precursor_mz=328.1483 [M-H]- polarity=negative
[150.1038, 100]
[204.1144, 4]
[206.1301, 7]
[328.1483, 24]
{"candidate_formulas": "C8H21F2N9OS (-0.6 ppm), C18H23N3OS (-1.8 ppm), C12H26Cl2FN5 (+2.0 ppm); 40 CHNOPSFCl formulas within 10 ppm", "formula": "C18H23N3OS", "smiles": "CC(SCc1ccccc1)C(=O)Nc1c2c(nn1C)CCCC2", "instrument": "Bruker timsTOF Pro 2", "collision_energy": "20 eV", "ccs": "183.7"}
